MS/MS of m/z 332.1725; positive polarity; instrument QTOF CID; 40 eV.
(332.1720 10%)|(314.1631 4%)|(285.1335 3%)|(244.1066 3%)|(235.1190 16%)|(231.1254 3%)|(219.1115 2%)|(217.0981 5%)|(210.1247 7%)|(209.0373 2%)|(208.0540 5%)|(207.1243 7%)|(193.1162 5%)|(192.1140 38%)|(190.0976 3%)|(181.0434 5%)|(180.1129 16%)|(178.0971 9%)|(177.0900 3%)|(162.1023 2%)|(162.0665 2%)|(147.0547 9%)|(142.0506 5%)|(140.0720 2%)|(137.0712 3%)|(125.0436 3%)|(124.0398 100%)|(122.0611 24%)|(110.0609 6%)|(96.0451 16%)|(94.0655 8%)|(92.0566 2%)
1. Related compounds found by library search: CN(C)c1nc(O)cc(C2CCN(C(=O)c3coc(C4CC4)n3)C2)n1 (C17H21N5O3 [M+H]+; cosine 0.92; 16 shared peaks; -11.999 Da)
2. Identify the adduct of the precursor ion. [M+H]+
3. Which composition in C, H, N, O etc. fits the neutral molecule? C16H21N5O3
4. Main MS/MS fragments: 192.1140 C10H14N3O+; 124.0398 C6H6NO2+; 96.0451 C5H6NO+
5. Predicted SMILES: CCc1nc(C(=O)N2CCC(c3cc(O)nc(N(C)C)n3)C2)co1
